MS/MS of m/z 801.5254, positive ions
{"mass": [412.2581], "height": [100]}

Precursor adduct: [2M+Na]+. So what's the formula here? C22H35N3O3. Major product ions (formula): 412.2581 C22H35N3NaO3+. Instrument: Bruker timsTOF Pro 2. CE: 20/40/60 eV combined. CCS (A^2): 285.5.
